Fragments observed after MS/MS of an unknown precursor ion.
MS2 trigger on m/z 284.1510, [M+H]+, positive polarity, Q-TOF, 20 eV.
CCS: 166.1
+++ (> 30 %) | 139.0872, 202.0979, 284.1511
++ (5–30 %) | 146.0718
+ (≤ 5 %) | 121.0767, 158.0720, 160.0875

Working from [M+H]+: M = 284.1510 - 1.0073 = 283.1437 Da.
Tolerance 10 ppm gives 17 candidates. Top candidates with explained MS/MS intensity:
C15H17N5O +1.5 ppm, 100%
C12H18FN5O2 -2.6 ppm, 58%
C13H22N3O2P -4.4 ppm, 55%
C10H17F4N5 +6.1 ppm, 83%
Fragment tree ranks C15H17N5O first (+1.5 ppm, RDBE 10).
Fragment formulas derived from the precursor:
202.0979 C11H12N3O+, loss of C4H6N2
158.0720 C9H8N3+, loss of C6H10N2O
146.0718 C8H8N3+, loss of C7H10N2O
139.0872 C7H11N2O+, loss of C8H7N3
Confirmed: Cc1cnn(CC2CN(c3cc(C#N)ccn3)CCO2)c1 (C15H17N5O).
